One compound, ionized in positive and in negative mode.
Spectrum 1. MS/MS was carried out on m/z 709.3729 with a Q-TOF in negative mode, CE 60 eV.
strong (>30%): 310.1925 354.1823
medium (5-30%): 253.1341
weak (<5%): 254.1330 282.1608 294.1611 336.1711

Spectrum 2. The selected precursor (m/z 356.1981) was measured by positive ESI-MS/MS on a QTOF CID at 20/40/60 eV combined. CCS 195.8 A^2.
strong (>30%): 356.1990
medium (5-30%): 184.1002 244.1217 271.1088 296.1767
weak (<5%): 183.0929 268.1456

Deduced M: 355.1901 from 709.3729 as [2M-H]-; 355.1908 from 356.1981 as [M+H]+.
FORMULA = C20H25N3O3
FRAGMENTS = from the [M+H]+ precursor, 296.1767 C18H22N3O+, 271.1088 C15H15N2O3+, 244.1217 C14H16N2O2+, 184.1002 C12H12N2+, 183.0929 C12H11N2+
SMILES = O=C(O)CCc1c(C)nn(-c2ccc(C(=O)N(CC)C3CC3)cc2)c1C
